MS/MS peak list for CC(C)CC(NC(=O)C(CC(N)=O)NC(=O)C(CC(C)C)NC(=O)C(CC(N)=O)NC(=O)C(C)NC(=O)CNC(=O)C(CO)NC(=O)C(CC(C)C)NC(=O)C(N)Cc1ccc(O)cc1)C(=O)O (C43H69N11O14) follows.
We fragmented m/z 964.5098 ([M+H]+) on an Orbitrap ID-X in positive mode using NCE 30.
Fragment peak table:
**large (over 30%)** 136.0752 [C8H10NO+], 228.1341 [C10H18N3O3+], 243.1084, 246.1445 [C10H20N3O4+], 277.1549 [C15H21N2O3+], 330.1407, 426.1982, 443.2244
